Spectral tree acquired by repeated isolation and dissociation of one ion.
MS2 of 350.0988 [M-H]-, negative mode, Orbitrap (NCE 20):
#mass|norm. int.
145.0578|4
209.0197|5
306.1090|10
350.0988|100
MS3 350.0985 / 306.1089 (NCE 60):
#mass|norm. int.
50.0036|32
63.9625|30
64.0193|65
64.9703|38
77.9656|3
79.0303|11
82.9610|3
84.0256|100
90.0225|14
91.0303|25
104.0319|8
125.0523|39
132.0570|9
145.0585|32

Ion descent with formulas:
C13H18F2N3O4S-, minus CO2 gives C12H18F2N3O2S-
{"formula": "C13H19F2N3O4S", "smiles": "c1(C(F)F)c(C)nn(C)c1S(=O)(=O)N1CCCC(CC(=O)O)C1"}
